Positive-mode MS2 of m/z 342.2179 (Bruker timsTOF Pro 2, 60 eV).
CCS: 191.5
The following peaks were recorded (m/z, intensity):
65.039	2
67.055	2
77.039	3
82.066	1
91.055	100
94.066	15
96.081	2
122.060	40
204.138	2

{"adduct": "[M+H]+", "precursor_ion": "C20H28N3O2+", "diagnostic_ions": "91.055 = benzyl/tropylium; 77.039 = phenyl", "formula": "C20H27N3O2", "groups": "amide, alcohol, tertiary amine, benzene ring, piperidine", "smiles": "Cc1cc(C)c(C(=O)NC2CN(Cc3ccccc3)CCC2CO)[nH]1"}
